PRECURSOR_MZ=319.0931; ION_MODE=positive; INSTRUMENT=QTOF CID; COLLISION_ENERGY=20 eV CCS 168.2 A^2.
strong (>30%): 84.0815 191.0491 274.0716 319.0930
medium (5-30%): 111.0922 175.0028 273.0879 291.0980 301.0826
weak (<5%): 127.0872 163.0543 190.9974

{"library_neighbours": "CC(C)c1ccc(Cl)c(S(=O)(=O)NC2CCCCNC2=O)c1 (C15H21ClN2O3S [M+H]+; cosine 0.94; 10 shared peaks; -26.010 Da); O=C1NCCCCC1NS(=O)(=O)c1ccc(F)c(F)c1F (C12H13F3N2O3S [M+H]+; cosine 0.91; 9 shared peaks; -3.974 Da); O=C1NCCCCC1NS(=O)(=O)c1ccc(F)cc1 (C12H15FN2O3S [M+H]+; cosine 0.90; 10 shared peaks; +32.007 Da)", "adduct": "[M+H]+", "formula": "C13H16F2N2O3S", "precursor_ion": "C13H17F2N2O3S+", "smiles": "Cc1cc(F)c(S(=O)(=O)NC2CCCCNC2=O)cc1F"}
